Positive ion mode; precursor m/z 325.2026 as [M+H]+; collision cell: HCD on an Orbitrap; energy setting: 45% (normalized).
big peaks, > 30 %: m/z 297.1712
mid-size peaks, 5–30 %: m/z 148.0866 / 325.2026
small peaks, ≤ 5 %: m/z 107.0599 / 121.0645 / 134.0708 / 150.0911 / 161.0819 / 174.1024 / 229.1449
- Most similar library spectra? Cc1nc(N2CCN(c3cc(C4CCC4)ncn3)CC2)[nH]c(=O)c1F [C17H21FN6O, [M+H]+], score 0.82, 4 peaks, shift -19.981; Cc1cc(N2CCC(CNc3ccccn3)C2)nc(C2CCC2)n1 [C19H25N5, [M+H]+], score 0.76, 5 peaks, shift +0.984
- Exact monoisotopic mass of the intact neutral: 324.1950
- Candidate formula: C19H24N4O
- Losses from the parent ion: C2H4 (ethylene) to 297.1712
- Annotation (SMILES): c1nc(C2CCC2)cc(N2CCN(c3cccc(OC)c3)CC2)n1
- Structure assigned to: 4-cyclobutyl-6-[4-(3-methoxyphenyl)piperazin-1-yl]pyrimidine
